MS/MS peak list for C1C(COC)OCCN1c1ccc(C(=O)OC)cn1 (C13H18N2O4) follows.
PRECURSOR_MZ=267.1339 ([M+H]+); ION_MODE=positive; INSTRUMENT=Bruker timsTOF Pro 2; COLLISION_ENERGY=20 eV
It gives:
165.066   2; 179.082   51; 191.082   7; 193.098   3; 209.092   8; 235.108   51; 267.134   100
